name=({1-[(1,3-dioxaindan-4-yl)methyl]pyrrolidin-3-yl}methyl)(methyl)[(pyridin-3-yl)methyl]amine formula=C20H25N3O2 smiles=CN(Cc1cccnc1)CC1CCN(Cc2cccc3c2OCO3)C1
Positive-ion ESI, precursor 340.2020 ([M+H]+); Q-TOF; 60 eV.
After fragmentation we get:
65.0389 2 C5H5+
77.0386 51 C6H5+
79.0542 23 C6H7+
92.0495 19 C6H6N+
94.0654 6 C6H8N+
105.0336 22 C7H5O+
135.0447 100 C8H7O2+
Ion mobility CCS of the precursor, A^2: 173.3
